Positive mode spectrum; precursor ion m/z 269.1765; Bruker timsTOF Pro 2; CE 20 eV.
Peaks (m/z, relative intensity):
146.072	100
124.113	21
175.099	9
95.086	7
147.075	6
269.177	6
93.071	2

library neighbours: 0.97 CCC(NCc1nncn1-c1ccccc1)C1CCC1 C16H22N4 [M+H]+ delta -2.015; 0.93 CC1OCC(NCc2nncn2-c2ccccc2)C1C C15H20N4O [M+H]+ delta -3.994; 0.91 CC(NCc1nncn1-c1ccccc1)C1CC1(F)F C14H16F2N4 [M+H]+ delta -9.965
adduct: [M+H]+
neutral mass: 268.1688
formula: C16H20N4
fragments: 175.099 C9H11N4+, 146.072 C8H8N3+, 124.113 C8H14N+
smiles: c1ccc(-n2cnnc2CNC2CCC23CCC3)cc1
